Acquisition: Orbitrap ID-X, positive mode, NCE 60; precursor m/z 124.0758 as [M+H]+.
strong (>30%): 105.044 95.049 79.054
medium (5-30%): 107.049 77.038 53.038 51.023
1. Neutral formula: C7H9NO
2. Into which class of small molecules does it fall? Benzenoids > Benzene and substituted derivatives
3. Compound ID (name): 2-(Aminomethyl)phenol
4. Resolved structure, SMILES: NCc1ccccc1O
